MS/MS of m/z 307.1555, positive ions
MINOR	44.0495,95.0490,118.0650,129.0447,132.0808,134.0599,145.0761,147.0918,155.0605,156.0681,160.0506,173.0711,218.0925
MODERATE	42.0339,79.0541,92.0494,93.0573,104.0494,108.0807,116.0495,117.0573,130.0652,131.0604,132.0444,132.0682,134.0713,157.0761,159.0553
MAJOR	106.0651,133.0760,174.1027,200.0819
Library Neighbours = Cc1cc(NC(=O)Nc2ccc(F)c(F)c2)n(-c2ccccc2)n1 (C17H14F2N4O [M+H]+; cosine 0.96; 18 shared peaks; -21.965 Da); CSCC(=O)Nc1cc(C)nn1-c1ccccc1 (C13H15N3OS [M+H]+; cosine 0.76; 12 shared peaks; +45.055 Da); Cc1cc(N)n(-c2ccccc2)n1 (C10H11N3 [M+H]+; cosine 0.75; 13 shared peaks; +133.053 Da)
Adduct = [M+H]+
Neutral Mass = 306.1481
Candidate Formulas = C18H18N4O (+0.5 ppm), C8H16F2N10O (+1.8 ppm), C16H23N2O2P (-4.9 ppm); 14 CHNOPSFCl formulas within 5 ppm
Formula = C18H18N4O
Precursor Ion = C18H19N4O+
Fragments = 200.0819 C11H10N3O+; 174.1027 C10H12N3+; 157.0761 C10H9N2+; 133.0760 C8H9N2+; 131.0604 C8H7N2+; 106.0651 C7H8N+; 93.0573 C6H7N+; 92.0494 C6H6N+
Groups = urea, benzene ring, pyrazole
Smiles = Cc1ccc(NC(=O)Nc2cc(C)nn2-c2ccccc2)cc1
Instrument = Orbitrap ID-X
Collision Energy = NCE 60
